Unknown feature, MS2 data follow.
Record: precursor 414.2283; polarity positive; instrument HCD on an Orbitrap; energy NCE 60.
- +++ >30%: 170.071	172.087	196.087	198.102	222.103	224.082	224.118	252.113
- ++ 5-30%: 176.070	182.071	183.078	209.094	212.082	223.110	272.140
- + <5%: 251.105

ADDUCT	[M+H]+
FORMULA	C25H27N5O
SMILES	O=C(c1cccc(-c2nccnc2N2CCCC2)c1)N1CCN(c2ccccc2)CC1
NAME	2-[3-(4-PHENYLPIPERAZINE-1-CARBONYL)PHENYL]-3-(PYRROLIDIN-1-YL)PYRAZINE
